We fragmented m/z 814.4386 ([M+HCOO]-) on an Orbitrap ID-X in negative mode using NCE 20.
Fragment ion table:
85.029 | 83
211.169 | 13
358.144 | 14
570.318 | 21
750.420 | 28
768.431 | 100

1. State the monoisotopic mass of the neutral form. 769.4401
2. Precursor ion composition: C44H64NO13-
3. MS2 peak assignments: 768.431 C43H62NO11-; 750.420 C43H60NO10-; 85.029 C4H5O2-
4. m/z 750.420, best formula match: C43H60NO10-
5. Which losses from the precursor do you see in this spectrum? CH2O2 (formic acid from the adduct) to 768.431
6. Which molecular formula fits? C43H63NO11
7. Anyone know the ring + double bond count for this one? 13
8. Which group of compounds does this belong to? Milbemycins
9. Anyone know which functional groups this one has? lactone; alcohol; methoxy
10. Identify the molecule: selamectin
11. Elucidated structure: COC1CC(OC2C(C)=CCC3CC(CC4(CCC(C)C(C5CCCCC5)O4)O3)OC(=O)C3C=C(C)C(=NO)C4OCC(=CC=CC2C)C34O)OC(C)C1O
